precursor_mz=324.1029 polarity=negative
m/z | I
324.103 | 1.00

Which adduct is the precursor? [M-H]-
Neutral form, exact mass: 325.1103
Possible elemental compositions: C14H25ClFNS2 (+0.2 ppm), C22H15NO2 (-0.3 ppm), C14H17ClFN5O (-1.2 ppm), C8H18F3N3O7 (+1.5 ppm); 29 CHNOPSFCl formulas within 5 ppm
Best-fit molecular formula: C22H15NO2
MS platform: Orbitrap ID-X
CE: NCE 20
